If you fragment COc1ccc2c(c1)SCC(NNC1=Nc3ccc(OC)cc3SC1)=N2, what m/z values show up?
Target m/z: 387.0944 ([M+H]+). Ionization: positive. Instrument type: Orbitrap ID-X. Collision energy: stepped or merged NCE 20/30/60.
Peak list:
123.0678 [0.03] 150.0245 [0.05][C7H6N2S+] 151.0085 [0.15] 154.0320 [0.02] 164.0291 [0.02] 165.0243 [0.08][C8H7NOS+] 166.0321 [0.67][C8H8NOS+] 178.0194 [0.13][C8H6N2OS+] 179.0272 [0.03][C8H7N2OS+] 193.0430 [1.00][C9H9N2OS+] 194.0504 [0.05][C9H10N2OS+] 204.0351 [0.02] 220.0539 [0.05][C10H10N3OS+] 232.0538 [0.10][C11H10N3OS+] 233.0617 [0.45] 234.0693 [0.04][C11H12N3OS+] 264.0258 [0.08][C11H10N3OS2+] 387.0946 [0.42][C18H19N4O2S2+]
